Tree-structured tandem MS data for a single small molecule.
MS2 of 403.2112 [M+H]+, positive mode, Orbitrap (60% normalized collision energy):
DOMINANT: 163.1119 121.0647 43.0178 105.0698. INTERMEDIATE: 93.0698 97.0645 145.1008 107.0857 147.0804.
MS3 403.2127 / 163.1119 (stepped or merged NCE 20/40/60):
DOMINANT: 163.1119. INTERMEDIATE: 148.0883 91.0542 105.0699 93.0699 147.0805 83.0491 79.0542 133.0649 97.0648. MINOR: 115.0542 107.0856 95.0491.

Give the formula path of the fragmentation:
C23H31O6+, minus C12H16O5 gives C11H15O+
Q: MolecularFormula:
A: C23H30O6
Q: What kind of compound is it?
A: Steroids and steroid derivatives / Pregnane steroids
Q: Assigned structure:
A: CC(=O)OCC(=O)C1(O)CCC2C3CCC4=CC(=O)CCC4(C)C3C(=O)CC21C
Q: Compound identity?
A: Cortisone acetate
